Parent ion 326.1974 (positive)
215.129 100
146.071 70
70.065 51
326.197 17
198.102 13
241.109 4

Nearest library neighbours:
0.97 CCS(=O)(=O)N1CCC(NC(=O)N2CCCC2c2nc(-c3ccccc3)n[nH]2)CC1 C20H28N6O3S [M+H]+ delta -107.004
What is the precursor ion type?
[M+H]+
Formula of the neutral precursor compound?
C18H23N5O
Formula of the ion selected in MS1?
C18H24N5O+
Can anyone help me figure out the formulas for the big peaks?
241.109 C13H13N4O+, 215.129 C12H15N4+, 198.102 C12H12N3+, 146.071 C8H8N3+, 70.065 C4H8N+
Structure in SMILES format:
[nH]1nc(-c2ccccc2)nc1C1CCCN1C(=O)NC1CCCC1
Instrument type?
Orbitrap ID-X
Collision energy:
NCE 15/20/30/60 merged
